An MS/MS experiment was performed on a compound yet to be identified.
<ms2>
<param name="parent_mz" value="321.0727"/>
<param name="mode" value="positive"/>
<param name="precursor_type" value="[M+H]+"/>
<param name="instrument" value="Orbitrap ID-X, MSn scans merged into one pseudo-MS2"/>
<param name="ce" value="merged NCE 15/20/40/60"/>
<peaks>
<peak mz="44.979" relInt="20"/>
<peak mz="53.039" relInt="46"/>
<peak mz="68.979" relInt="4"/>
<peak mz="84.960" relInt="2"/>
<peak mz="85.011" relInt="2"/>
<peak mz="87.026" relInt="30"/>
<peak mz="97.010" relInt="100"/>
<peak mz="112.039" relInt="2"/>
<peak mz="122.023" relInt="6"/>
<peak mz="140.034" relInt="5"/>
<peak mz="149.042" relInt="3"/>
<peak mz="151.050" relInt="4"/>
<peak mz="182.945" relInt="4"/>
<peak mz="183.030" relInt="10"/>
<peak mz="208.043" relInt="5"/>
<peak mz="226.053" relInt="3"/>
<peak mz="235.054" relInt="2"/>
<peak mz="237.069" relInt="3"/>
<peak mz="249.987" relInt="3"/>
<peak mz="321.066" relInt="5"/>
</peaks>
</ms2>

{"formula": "C15H16N2O2S2", "smiles": "c1(C(=O)NCc2cccs2)cccnc1OC1CCSC1"}
